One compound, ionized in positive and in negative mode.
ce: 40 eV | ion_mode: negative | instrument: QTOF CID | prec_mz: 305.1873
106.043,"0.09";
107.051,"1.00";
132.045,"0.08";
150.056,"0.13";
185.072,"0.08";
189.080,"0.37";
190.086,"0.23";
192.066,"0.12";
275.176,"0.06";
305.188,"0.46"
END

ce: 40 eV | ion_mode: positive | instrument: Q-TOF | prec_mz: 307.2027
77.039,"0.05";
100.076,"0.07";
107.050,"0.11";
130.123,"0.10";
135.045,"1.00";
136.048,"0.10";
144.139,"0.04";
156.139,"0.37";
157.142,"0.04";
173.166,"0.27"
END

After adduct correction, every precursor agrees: 306.1946 from 305.1873 as [M-H]-; 306.1954 from 307.2027 as [M+H]+.
Question: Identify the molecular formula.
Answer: C17H26N2O3
Question: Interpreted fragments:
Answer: from the [M-H]- precursor, 192.066 C10H10NO3-, 190.086 C11H12NO2-, 189.080 C11H11NO2-, 150.056 C8H8NO2-, 107.051 C7H7O-
Question: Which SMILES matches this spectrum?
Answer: Cc1ccc(O)c(C(=O)NCC2CN(CC(C)C)CCO2)c1
